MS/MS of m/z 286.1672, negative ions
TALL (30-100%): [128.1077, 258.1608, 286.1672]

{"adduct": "[M-H]-", "candidate_formulas": "C15H21N5O (-0.5 ppm), C15H29NS2 (+1.2 ppm), C14H25NO5 (+4.2 ppm); 6 CHNOPSFCl formulas within 5 ppm", "formula": "C15H21N5O", "smiles": "CCCC(C)CC(=O)NCc1ccc(-c2nn[nH]n2)cc1", "instrument": "Orbitrap ID-X", "collision_energy": "NCE 20"}
